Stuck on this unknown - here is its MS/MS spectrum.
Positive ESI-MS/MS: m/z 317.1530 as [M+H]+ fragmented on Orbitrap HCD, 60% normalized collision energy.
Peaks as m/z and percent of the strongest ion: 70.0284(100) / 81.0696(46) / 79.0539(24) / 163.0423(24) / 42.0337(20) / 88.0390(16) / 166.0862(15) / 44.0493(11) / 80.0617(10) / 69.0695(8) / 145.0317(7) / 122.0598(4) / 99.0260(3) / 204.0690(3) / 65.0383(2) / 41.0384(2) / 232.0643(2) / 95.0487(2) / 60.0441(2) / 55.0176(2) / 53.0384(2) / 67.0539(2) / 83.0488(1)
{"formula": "C14H24N2O4S", "smiles": "S1(=O)(=O)CCC2(CC1)CN(C(=O)NCC=C(C)C)CCO2"}
